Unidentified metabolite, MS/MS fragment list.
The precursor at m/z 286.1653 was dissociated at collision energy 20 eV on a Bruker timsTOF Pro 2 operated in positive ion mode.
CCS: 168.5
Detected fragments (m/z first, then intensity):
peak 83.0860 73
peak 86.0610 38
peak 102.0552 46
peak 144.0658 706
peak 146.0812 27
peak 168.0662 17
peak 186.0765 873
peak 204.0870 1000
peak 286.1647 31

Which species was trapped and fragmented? [M+H]+
Top-ranked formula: C14H23NO5
Tentative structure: C1CN(C(=O)COC2CCCCC2)C(CC(=O)O)CO1
